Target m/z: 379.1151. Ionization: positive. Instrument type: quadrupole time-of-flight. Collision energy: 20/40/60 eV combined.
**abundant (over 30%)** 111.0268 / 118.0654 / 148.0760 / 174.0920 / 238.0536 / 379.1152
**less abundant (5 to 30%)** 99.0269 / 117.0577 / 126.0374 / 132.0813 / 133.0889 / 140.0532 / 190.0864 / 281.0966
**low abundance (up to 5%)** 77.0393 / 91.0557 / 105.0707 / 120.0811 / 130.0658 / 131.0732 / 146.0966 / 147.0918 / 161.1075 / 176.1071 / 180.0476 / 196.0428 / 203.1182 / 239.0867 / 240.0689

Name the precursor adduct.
[M+H]+
Base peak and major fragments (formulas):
238.0536 C11H12NO3S+, 174.0920 C11H12NO+, 148.0760 C9H10NO+, 140.0532 C7H10NS+, 133.0889 C9H11N+, 118.0654 C8H8N+, 111.0268 C6H7S+, 99.0269 C5H7S+
Molecular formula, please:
C18H22N2O3S2
Which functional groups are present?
amide, sulfonamide, benzene ring, thiophene
Suggested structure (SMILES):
CC(=O)N1c2ccc(S(=O)(=O)N(C)Cc3sccc3C)cc2CC1C
